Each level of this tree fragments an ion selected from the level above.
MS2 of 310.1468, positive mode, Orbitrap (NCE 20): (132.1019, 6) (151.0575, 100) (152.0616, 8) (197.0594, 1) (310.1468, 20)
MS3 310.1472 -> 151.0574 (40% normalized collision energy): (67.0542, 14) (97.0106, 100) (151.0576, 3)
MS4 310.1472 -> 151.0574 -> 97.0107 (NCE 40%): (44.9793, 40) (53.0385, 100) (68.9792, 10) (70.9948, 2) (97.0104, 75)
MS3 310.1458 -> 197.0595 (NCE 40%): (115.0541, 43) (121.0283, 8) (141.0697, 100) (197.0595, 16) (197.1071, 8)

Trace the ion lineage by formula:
C16H24NO3S+ -(C7H13NO3)-> C9H11S+ -(C4H6)-> C5H5S+
Q: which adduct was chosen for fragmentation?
[M+H]+
What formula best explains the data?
C16H23NO3S
Give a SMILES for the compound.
CN(CC1COCCO1)C(=O)C1(c2cccs2)CCCC1
